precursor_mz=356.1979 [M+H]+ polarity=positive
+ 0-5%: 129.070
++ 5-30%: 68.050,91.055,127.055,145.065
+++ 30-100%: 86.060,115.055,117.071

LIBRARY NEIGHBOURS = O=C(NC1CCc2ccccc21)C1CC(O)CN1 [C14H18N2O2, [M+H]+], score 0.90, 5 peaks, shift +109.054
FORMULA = C20H25N3O3
FRAGMENTS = 145.065 C10H9O+, 127.055 C10H7+, 117.071 C9H9+, 115.055 C9H7+, 91.055 C7H7+, 86.060 C4H8NO+, 68.050 C4H6N+
DIAGNOSTIC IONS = 91.055 = benzyl/tropylium
SMILES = Cc1noc(C2CC(O)CN2C(=O)CC=Cc2ccc(C(C)C)cc2)n1
INSTRUMENT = Bruker timsTOF Pro 2
COLLISION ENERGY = 60 eV
